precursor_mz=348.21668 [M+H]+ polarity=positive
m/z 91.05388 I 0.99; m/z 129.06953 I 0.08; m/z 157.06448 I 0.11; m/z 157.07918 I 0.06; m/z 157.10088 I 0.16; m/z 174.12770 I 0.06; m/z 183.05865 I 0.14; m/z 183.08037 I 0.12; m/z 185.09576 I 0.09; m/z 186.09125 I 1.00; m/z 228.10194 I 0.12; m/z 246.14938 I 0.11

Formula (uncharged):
C20H29NO4
Write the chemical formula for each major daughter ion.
246.14938 C15H20NO2+; 228.10194 C14H14NO2+; 186.09125 C12H12NO+; 185.09576 C13H13O+; 183.08037 C13H11O+; 157.10088 C12H13+; 157.06448 C11H9O+; 91.05388 C7H7+
Identify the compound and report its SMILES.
CCOC(=O)C1(Cc2ccccc2)CCCN(C(=O)OC(C)(C)C)C1
Instrument:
Orbitrap ID-X
Energy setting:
45% (normalized)
